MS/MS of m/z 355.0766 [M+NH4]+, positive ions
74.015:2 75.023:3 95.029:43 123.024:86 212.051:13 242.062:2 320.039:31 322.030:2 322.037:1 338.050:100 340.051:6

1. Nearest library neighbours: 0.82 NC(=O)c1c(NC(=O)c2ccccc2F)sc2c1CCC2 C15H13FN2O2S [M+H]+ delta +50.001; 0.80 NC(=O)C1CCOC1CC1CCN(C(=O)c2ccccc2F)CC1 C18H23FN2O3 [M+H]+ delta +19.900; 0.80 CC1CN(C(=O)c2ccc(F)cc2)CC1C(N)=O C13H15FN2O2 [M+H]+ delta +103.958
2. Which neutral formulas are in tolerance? C14H10F2N3O3P (0.0 ppm), C7H12Cl2F3N7O (-1.4 ppm), C15H12FNO5S (+2.2 ppm), C8H20NO7PS2 (+2.7 ppm); 100 CHNOPSFCl formulas within 10 ppm
3. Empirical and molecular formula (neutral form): C15H12FNO5S
4. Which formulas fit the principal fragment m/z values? 338.050 C15H13FNO5S+; 123.024 C7H4FO+; 95.029 C6H4F+
5. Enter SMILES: CS(=O)(=O)c1cc(NC(=O)c2cccc(F)c2)cc(C(=O)O)c1
6. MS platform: Bruker timsTOF Pro 2
7. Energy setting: stepped 20/40/60 eV
8. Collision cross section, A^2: 189.5
